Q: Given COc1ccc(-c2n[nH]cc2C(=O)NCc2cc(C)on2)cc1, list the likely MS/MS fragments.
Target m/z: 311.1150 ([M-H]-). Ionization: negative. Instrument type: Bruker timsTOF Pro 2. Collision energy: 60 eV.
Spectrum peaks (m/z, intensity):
strong (>30%): 82.0299 [C4H4NO-] 118.0301 129.0338 158.0474 [C9H6N2O-] 184.0504 [C10H6N3O-] 185.0367 [C10H5N2O2-] 212.0455 [C11H6N3O2-]
medium (5-30%): 84.0466 [C4H6NO-] 144.0410 144.0481
weak (<5%): 93.0322
Collision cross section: 180.4
